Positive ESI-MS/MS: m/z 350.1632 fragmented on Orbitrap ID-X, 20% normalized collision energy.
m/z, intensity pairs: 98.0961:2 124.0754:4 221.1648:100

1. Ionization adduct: [M+H]+
2. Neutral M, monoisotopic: 349.1557
3. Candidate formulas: C11H23F4N5OS (-0.1 ppm), C9H26ClFN7O2P (+0.3 ppm), C18H24ClN3O2 (+0.6 ppm), C16H20FN5O3 (+2.6 ppm); 26 CHNOPSFCl formulas within 5 ppm
4. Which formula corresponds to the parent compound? C18H24ClN3O2
5. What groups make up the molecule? tertiary amine; pyridine; piperidine; aryl chloride
6. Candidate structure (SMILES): CC(C)c1ocnc1CN1CCC(COc2ccncc2Cl)CC1
7. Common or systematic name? 3-chloro-4-[(1-{[5-(propan-2-yl)-1,3-oxazol-4-yl]methyl}piperidin-4-yl)methoxy]pyridine
